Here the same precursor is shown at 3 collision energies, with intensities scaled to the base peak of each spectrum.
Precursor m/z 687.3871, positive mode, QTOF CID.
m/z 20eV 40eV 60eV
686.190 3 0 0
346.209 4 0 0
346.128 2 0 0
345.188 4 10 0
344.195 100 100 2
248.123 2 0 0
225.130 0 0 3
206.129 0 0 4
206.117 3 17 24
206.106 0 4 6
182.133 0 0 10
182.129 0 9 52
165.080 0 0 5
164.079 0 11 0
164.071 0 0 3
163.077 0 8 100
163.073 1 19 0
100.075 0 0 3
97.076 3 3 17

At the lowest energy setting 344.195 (C19H26N3O3+) is the base peak; at the highest, 163.077 (C10H11O2+) is.
ADDUCT: [2M+H]+
FORMULA: C19H25N3O3
SMILES: Cc1n[nH]c(C)c1C1COCCN1C(=O)c1ccc(C(C)C)cc1O
